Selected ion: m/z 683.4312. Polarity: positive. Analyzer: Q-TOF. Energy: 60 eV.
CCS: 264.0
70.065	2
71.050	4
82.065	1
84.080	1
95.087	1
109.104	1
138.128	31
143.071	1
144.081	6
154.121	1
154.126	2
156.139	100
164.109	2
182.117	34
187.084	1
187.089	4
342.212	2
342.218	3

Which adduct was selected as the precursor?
[2M+H]+
Formula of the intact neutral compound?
C20H27N3O2
Assigned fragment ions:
342.218 C20H28N3O2+; 182.117 C10H16NO2+; 156.139 C9H18NO+; 144.081 C10H10N+; 138.128 C9H16N+; 71.050 C4H7O+
Inferred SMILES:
O=C(NCCc1cccc2[nH]ccc12)N1CCC(C2CCCO2)CC1
